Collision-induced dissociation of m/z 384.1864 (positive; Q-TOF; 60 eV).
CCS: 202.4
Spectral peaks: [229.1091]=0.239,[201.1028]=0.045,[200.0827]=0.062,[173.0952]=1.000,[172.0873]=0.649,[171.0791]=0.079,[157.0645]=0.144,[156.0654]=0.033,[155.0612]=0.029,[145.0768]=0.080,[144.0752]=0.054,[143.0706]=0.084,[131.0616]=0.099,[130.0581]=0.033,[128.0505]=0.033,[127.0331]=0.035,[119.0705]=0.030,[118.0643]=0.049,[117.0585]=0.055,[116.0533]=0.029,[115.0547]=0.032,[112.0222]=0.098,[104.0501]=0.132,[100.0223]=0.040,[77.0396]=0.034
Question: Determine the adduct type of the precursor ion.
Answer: [M+H]+
Question: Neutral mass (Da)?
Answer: 383.1780
Question: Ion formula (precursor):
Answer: C20H26N5OS+
Question: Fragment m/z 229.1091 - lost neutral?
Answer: C8H13NS
Question: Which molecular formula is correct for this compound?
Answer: C20H25N5OS
Question: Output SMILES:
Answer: n1c(C)csc1CNC(=O)c1cc(C2CC2)nc2c1c(C)nn2C(C)(C)C
